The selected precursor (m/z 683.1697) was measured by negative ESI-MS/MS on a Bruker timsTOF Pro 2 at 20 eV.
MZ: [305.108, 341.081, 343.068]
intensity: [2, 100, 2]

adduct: [2M-H]-
formula: C17H15ClN4O2
fragments: 341.081 C17H14ClN4O2-
